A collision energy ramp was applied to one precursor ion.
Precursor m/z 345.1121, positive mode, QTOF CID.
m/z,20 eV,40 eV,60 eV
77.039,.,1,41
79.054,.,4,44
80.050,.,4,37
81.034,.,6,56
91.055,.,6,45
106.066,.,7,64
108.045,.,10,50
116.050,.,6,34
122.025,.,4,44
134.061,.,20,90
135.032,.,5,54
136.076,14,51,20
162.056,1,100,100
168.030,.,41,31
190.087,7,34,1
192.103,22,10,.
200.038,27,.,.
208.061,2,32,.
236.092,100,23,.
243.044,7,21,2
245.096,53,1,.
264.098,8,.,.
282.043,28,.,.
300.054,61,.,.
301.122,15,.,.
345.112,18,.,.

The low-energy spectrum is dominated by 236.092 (C12H14NO4+), the high-energy spectrum by 162.056 (C9H8NO2+).
How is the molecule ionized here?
[M+H]+
Assigned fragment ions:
301.122 C13H21N2O4S+; 300.054 C12H14NO6S+; 282.043 C12H12NO5S+; 245.096 C10H17N2O3S+; 243.044 C9H11N2O4S+; 236.092 C12H14NO4+; 208.061 C10H10NO4+; 200.038 C8H10NO3S+
What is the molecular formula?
C14H20N2O6S
Top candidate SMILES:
CCOc1ccc(S(=O)(=O)N(C)C)cc1NC(=O)C(C)C(=O)O
